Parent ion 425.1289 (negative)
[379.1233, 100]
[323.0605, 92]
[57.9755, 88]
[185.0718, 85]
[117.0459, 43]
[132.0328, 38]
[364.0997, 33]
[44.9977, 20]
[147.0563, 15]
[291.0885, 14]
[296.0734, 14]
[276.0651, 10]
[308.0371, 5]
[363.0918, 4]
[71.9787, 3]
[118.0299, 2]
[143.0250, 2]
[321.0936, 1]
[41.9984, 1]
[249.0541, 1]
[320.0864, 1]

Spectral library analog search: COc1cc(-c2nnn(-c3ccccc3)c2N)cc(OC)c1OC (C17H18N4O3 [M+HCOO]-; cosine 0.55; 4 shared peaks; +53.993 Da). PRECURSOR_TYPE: [M+HCOO]-. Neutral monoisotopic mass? 380.1307. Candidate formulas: C20H20N4O2S (0.0 ppm), C15H23F3N4S2 (-2.4 ppm), C9H23ClF2N8O2S (-3.8 ppm), C18H27Cl2FO3 (-3.8 ppm); 65 CHNOPSFCl formulas within 5 ppm. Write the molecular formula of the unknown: C20H20N4O2S. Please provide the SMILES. COc1ccc(N(C)c2nnc(-c3ccc(NC(=O)C4CC4)cc3)s2)cc1. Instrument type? Orbitrap ID-X, MSn scans merged into one pseudo-MS2. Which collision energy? stepped or merged NCE 15/20/40/60.
